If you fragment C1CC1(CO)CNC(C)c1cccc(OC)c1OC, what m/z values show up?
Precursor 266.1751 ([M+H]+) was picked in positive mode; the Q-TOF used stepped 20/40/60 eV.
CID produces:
| 77.040 | 11 | C6H5+
| 79.055 | 8 | C6H7+
| 91.055 | 5 | C7H7+
| 103.055 | 6 | C8H7+
| 105.070 | 7 | C8H9+
| 107.050 | 12 | C7H7O+
| 120.057 | 4 | C8H8O+
| 131.050 | 4 | C9H7O+
| 135.045 | 21 | C8H7O2+
| 149.060 | 4 | C9H9O2+
| 150.068 | 52 | C9H10O2+
| 165.092 | 100 | C10H13O2+
